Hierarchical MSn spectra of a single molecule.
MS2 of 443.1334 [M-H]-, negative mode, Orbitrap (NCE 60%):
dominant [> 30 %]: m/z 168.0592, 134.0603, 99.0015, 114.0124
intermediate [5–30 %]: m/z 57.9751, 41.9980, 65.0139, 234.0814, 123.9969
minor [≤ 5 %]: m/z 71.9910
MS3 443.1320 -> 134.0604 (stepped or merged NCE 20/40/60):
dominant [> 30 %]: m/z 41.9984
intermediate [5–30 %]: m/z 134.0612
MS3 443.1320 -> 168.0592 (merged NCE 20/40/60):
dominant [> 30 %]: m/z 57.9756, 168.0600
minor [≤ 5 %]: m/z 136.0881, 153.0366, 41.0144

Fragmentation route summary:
C20H23N6O2S2- -(C12H15N5OS2)-> C8H8NO-
C20H23N6O2S2- -(C13H13N3O2S)-> C7H10N3S-
Molecular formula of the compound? C20H24N6O2S2
Enter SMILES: Cc1cccc(C(=O)NC(c2nnc(SCC(=O)Nc3nccs3)n2C)C(C)C)c1
